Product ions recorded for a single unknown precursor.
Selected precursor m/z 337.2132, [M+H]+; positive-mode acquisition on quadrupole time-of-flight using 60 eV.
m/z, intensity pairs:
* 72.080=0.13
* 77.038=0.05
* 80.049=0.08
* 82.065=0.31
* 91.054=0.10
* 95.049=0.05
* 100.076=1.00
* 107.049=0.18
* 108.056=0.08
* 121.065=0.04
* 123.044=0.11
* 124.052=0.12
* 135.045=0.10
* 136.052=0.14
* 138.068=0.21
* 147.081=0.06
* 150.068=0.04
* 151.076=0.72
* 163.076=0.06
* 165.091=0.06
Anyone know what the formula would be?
C18H28N2O4
What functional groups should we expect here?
amide, methoxy, secondary amine, benzene ring, morpholine
Assigned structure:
COc1ccc(C(C)(C)CNC(=O)C2NCCOC2C)cc1OC
